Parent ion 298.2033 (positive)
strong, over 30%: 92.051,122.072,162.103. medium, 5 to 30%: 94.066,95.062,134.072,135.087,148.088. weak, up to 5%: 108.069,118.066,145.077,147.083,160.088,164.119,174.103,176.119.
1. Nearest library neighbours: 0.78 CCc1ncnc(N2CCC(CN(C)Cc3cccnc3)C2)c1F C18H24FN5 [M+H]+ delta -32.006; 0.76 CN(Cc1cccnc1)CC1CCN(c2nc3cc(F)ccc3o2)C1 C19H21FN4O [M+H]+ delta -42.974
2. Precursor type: [M+H]+
3. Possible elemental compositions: C17H23N5 (+2.3 ppm), C11H25F2N5O2 (-5.4 ppm), C12H29FN3O2P (-7.1 ppm), C14H27N5S (-9.1 ppm); 12 CHNOPSFCl formulas within 10 ppm
4. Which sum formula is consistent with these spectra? C17H23N5
5. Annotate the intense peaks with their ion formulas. 162.103 C9H12N3+; 122.072 C6H8N3+; 92.051 C6H6N+
6. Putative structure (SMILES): Cc1cc(N2CCC(CN(C)Cc3cccnc3)C2)ncn1
7. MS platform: Bruker timsTOF Pro 2
8. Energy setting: 60 eV
9. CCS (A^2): 164.6
